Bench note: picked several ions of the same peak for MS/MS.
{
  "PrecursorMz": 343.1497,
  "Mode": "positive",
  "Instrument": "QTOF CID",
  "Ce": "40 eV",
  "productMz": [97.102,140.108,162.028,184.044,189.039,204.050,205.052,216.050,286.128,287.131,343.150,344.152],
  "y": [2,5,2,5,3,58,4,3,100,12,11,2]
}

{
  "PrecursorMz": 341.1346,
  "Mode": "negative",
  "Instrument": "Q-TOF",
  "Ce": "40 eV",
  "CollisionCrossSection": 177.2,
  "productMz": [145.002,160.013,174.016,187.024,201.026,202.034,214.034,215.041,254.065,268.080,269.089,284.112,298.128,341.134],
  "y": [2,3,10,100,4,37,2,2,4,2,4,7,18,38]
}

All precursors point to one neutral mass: 342.1424 from 343.1497 as [M+H]+; 342.1419 from 341.1346 as [M-H]-.
{"formula": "C14H17F3N6O", "fragments": "from the [M-H]- precursor, 298.128 C13H15F3N5-; 284.112 C12H13F3N5-; 254.065 C10H7F3N5-; 202.034 C6H3F3N5-; 187.024 C6H2F3N4-", "smiles": "CCC1(CC)CNC(=O)C1Nc1cc(C(F)(F)F)nc2ncnn12"}
